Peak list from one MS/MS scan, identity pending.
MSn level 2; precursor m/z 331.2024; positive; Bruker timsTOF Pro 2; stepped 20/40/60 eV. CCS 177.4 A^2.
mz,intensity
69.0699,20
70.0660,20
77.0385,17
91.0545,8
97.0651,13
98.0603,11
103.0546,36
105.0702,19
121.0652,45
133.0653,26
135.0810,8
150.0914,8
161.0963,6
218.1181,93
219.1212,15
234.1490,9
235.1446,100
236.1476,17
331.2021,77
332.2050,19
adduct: [M+H]+
diagnostic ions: 77.0385 = phenyl
formula: C19H26N2O3
groups: amide; benzene ring
name: N-(2-{4-[(cyclopropylcarbamoyl)methoxy]phenyl}ethyl)-3-methylcyclobutane-1-carboxamide
smiles: CC1CC(C(=O)NCCc2ccc(OCC(=O)NC3CC3)cc2)C1
